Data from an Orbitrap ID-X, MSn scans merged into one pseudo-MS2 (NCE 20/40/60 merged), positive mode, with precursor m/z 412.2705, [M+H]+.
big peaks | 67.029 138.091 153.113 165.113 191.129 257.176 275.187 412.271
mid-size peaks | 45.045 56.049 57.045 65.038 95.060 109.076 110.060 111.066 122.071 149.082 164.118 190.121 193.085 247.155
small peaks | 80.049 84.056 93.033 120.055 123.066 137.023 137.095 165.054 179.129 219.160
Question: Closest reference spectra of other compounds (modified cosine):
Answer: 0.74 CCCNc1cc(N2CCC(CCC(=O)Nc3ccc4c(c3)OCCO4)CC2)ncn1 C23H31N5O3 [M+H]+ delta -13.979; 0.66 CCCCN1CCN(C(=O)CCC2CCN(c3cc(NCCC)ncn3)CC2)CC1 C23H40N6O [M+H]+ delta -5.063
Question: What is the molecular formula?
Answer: C23H33N5O2
Question: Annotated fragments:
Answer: 275.187 C15H23N4O+, 257.176 C15H21N4+, 191.129 C10H15N4+, 165.113 C8H13N4+, 153.113 C7H13N4+, 138.091 C8H12NO+, 122.071 C6H8N3+, 65.038 C5H5+
Question: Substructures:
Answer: amide; benzene ring; piperidine; pyrimidine
Question: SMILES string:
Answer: CCCNc1cc(N2CCC(CCC(=O)Nc3ccc(OCC)cc3)CC2)ncn1
